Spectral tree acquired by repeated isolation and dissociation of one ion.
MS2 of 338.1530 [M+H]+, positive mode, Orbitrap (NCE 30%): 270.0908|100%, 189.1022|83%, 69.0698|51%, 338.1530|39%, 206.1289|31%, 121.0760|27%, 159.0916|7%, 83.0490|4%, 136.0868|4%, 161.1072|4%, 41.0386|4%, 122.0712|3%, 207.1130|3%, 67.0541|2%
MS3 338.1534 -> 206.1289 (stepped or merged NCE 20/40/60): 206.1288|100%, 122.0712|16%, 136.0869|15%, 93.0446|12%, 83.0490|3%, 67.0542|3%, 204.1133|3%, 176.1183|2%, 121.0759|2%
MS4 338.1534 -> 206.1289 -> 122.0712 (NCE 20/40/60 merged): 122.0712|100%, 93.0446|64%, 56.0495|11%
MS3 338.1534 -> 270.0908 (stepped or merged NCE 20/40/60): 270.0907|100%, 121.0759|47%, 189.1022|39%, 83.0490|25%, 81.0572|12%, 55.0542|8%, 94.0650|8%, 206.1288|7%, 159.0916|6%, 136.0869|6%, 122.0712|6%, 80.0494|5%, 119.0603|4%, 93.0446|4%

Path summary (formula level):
C16H24N3O3S+ -(C5H8)-> C11H16N3O3S+
1. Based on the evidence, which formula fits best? C16H23N3O3S
2. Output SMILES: CC1CC(NS(=O)(=O)c2cccc(N3CC4COCC4C3)n2)C1
